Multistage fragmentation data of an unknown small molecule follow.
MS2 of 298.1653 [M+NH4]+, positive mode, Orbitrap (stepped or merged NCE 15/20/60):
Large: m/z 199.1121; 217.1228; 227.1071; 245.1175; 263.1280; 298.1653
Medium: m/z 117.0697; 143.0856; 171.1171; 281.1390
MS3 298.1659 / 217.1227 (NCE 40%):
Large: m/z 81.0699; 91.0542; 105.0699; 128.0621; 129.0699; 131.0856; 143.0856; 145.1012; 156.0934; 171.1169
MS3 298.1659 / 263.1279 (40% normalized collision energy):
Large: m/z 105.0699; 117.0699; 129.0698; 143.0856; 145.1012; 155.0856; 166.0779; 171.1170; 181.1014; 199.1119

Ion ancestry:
C15H24NO5+, minus CH7NO3 gives C14H17O2+
C15H24NO5+, minus H5NO gives C15H19O4+
Question: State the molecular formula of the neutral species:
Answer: C15H20O5
Question: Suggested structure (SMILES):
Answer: C=C1C(=O)OC2C1C(O)CC1(C)C(O)CCC(C=O)C21
Question: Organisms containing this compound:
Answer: Centaurea zuccariniana
